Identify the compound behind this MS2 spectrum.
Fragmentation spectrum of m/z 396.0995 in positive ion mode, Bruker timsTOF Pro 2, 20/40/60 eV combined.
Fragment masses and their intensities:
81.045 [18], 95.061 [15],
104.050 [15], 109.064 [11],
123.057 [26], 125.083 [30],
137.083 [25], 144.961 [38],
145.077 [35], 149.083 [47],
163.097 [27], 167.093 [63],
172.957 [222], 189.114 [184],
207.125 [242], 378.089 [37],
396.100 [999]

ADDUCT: [M+H]+
FORMULA: C17H19Cl2N5O2
SMILES: c1c(NC)ncnc1N1CC(O)CC1CNC(=O)c1cc(Cl)ccc1Cl
NAME: 2,5-dichloro-N-{[(2R,4R)-4-hydroxy-1-[6-(methylamino)pyrimidin-4-yl]pyrrolidin-2-yl]methyl}benzamide
